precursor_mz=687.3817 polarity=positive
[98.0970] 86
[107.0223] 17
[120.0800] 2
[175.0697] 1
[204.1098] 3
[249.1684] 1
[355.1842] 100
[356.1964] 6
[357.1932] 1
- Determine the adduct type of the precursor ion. [2M+Na]+
- Which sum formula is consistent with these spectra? C16H24N6O2
- Assigned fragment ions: 107.0223 C3H4N2NaO+, 98.0970 C6H12N+
- Record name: 2-(5-methyl-1,2,4-oxadiazol-3-yl)-N-(1-propyl-1H-pyrazol-4-yl)azepane-1-carboxamide
- Deduced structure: CCCn1cc(NC(=O)N2CCCCCC2c2noc(C)n2)cn1
- Which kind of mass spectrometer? Bruker timsTOF Pro 2
- Collision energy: 60 eV
- CCS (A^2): 257.4
